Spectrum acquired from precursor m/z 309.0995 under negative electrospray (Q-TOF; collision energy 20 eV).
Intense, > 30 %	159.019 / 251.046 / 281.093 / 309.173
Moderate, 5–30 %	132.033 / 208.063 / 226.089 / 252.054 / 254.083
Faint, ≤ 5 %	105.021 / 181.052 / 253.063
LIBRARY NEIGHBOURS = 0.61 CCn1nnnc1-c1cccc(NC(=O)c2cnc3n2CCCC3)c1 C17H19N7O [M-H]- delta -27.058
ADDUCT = [M-H]-
CANDIDATE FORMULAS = C16H14N4O3 (+0.6 ppm), C10H19ClF4N2O2 (-1.1 ppm), C8H19ClN8OS (-7.5 ppm), C10H18F4O6 (+9.1 ppm), C14H21F3S2 (+10.0 ppm); 46 CHNOPSFCl formulas within 10 ppm
FORMULA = C16H14N4O3
RDBE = 12
SMILES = CCOc1ccc(C(=O)Oc2ccc(-n3cnnn3)cc2)cc1
